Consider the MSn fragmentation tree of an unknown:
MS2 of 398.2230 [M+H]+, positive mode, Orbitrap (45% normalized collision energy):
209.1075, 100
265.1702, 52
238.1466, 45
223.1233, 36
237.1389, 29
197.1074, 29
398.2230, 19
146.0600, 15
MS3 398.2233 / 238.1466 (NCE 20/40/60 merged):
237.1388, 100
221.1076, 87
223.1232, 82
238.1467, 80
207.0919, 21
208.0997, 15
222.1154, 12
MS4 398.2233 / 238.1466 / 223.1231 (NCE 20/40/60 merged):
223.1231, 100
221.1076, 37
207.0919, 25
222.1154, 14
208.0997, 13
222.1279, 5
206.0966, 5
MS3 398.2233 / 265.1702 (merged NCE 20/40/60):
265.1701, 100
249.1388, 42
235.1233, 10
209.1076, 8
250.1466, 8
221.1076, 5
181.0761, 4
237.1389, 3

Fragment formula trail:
C26H28N3O+, minus C10H10NO gives C16H18N2+, minus CH3 gives C15H15N2+
C26H28N3O+, minus C8H7NO gives C18H21N2+
- Suggest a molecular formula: C26H27N3O
- Structure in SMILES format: c1(-c2ccc3c(c2)C(C)(C)CCN3CCOc2ccc3[nH]ccc3c2)cccnc1
- Give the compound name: STAT5-IN-2
